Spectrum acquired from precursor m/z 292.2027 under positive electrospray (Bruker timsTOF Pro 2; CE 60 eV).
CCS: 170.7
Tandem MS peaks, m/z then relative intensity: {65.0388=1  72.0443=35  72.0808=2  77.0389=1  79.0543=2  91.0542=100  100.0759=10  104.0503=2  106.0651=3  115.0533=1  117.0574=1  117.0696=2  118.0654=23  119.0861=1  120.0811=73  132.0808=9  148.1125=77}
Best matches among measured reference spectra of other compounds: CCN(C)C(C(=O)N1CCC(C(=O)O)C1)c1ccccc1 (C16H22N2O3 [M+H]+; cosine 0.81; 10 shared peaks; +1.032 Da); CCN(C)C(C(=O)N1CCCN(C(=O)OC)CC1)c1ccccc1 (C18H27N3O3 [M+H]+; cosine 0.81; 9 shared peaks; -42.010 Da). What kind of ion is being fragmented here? [M+H]+. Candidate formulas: C16H25N3O2 (+2.6 ppm), C14H30NO3P (-3.1 ppm), C11H23F2N7 (-9.9 ppm); 9 CHNOPSFCl formulas within 10 ppm. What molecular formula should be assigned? C16H25N3O2. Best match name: 3-{2-[ethyl(methyl)amino]-2-phenylacetamido}-N,N-dimethylpropanamide. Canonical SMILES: CCN(C)C(C(=O)NCCC(=O)N(C)C)c1ccccc1.
